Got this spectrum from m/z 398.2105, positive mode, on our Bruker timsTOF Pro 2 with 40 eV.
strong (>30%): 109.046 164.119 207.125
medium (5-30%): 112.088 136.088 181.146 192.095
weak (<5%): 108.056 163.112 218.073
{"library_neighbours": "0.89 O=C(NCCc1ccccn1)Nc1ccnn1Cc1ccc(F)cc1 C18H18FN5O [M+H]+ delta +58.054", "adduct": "[M+H]+", "formula": "C20H24FN7O", "fragments": "218.073 C11H9FN3O+, 207.125 C10H15N4O+, 192.095 C10H11FN3+, 112.088 C5H10N3+, 109.046 C7H6F+", "diagnostic_ions": "109.046 = fluorobenzyl", "smiles": "Cn1cc(N2CCCC(NC(=O)Nc3ccnn3Cc3ccc(F)cc3)C2)cn1", "name": "3-{1-[(4-fluorophenyl)methyl]-1H-pyrazol-5-yl}-1-[1-(1-methyl-1H-pyrazol-4-yl)piperidin-3-yl]urea"}
